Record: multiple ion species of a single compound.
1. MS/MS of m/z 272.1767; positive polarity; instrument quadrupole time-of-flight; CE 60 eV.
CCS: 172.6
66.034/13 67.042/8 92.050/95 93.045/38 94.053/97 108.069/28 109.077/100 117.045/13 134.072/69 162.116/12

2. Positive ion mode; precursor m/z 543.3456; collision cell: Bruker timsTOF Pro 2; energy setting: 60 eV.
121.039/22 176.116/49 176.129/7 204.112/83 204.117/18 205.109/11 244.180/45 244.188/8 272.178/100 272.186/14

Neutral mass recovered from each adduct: 271.1694 from 272.1767 as [M+H]+, 271.1692 from 543.3456 as [2M+H]+.
So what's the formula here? C16H21N3O. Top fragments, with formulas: from the [M+H]+ precursor, 134.072 C7H8N3+; 108.069 C6H8N2+; 94.053 C5H6N2+; 93.045 C5H5N2+; 92.050 C6H6N+. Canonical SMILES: O=C(c1ccnc(NC2CCCC2)c1)N1CC2CC1C2.
